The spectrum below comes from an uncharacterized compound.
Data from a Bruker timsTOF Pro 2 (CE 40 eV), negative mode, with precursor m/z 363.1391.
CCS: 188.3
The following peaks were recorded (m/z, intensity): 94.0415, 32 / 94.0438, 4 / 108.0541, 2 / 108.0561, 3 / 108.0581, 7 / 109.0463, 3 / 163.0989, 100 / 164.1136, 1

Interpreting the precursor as [M-H]- gives M = 363.1391 + 1.0073, i.e. 364.1464 Da.
Taking C16H18F2N6O2 from the 92 candidates at 10 ppm (+1.2 ppm error, RDBE 10).
Can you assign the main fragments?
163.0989 C8H11N4-, loss of C8H6F2N2O2
94.0415 C4H4N3-, loss of C12H13F2N3O2
Here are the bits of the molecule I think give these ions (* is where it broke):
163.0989 *N1CCN(c2ncccn2)CC1
94.0415 *N(*)c1ncccn1
Everything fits O=C(Nc1cccnc1OCC(F)F)N1CCN(c2ncccn2)CC1, a C16H18F2N6O2 molecule.
